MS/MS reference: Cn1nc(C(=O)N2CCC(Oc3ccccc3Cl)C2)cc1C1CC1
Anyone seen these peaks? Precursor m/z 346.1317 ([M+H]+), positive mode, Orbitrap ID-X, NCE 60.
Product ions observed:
LARGE (>30%): 149.0708	167.0814 | MEDIUM (5-30%): 53.0383	80.0491 | SMALL (<5%): 42.0336	81.0444	81.0569	178.0975
